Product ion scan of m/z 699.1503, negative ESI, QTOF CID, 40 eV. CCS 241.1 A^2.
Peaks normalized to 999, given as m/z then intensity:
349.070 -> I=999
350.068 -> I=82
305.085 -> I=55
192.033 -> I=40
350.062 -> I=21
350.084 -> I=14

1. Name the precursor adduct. [2M-H]-
2. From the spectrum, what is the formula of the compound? C15H15ClN4O4
3. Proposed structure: Cc1nn(-c2cccc(Cl)c2)nc1C(=O)N1CCOC(C(=O)O)C1
